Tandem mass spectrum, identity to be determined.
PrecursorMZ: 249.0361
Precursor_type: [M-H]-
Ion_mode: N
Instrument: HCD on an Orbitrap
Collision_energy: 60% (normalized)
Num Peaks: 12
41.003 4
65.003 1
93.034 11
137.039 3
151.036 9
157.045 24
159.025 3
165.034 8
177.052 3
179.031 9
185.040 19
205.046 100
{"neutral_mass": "250.0442", "precursor_ion": "C13H7F2O3-", "fragments": "205.046 C12H7F2O-; 185.040 C12H6FO-; 157.045 C11H6F-", "neutral_losses": "CO2 (carbon dioxide) to 205.046", "formula": "C13H8F2O3", "rdbe": "9", "class": "Benzenoids > Benzene and substituted derivatives > Biphenyls and derivatives", "groups": "carboxylic acid, phenol, benzene ring, aryl fluoride", "name": "diflunisal", "smiles": "O=C(O)c1cc(-c2ccc(F)cc2F)ccc1O"}
